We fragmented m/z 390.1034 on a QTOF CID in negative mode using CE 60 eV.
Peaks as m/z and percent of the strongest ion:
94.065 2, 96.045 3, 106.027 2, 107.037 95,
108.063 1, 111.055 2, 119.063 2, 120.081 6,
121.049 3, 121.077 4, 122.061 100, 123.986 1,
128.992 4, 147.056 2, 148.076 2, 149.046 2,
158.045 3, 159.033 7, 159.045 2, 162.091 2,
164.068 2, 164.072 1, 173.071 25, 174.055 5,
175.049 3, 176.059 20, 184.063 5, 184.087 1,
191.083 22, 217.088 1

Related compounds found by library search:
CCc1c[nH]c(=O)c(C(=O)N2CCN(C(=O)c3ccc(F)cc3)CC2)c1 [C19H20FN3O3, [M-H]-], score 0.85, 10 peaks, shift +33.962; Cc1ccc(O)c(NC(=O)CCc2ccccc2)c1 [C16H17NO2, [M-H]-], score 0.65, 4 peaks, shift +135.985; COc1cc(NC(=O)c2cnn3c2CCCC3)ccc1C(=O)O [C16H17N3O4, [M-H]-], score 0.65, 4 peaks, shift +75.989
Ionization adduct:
[M-H]-
Neutral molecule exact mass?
391.1099
Possible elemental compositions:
C19H19ClFN3O3 (+2.0 ppm), C15H21NO11 (-2.0 ppm), C11H24Cl2FN7OS (-4.4 ppm), C12H13F4N9O2 (-5.5 ppm), C22H15F2N3O2 (-6.5 ppm); 140 CHNOPSFCl formulas within 10 ppm
MolecularFormula:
C19H19ClFN3O3
Main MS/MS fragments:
191.083 C10H11N2O2-, 174.055 C10H8NO2-, 173.071 C10H9N2O-, 128.992 C6H3ClF-, 122.061 C7H8NO-
What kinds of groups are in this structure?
amide, benzene ring, pyridine, piperazine, aryl fluoride, aryl chloride
What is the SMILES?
N1(C(=O)c2c(F)cccc2Cl)CCN(C(=O)c2cc(CC)c[nH]c2=O)CC1
